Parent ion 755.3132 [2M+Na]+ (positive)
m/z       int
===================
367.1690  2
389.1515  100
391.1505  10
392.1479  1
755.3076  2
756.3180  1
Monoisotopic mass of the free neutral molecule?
366.1613
What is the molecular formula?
C18H26N2O4S
MS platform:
Bruker timsTOF Pro 2
Energy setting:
20/40/60 eV combined
Collision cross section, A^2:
251.4
